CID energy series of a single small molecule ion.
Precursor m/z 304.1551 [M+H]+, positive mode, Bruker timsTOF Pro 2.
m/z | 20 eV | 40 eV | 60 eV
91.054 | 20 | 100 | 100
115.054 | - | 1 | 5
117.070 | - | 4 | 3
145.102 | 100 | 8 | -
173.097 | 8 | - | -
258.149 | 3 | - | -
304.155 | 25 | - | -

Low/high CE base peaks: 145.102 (C11H13+) / 91.054 (C7H7+).
{"formula": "C17H21NO4", "smiles": "O=C(O)C1CN(C(=O)C2(Cc3ccccc3)CCC2)CCO1", "name": "4-(1-benzylcyclobutanecarbonyl)morpholine-2-carboxylic acid"}
